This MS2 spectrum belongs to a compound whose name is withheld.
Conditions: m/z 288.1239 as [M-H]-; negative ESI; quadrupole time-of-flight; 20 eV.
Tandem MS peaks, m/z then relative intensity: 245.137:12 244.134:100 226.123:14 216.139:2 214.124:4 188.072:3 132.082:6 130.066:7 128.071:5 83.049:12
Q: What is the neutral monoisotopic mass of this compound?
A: 289.1314
Q: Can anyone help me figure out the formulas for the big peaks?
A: 244.134 C15H18NO2-, 226.123 C15H16NO-, 83.049 C5H7O-
Q: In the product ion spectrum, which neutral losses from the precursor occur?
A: CO2 (carbon dioxide) to 244.134
Q: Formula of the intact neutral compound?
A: C16H19NO4
Q: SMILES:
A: O=C(NC1(C(=O)O)CCc2ccccc21)C1CCCCO1
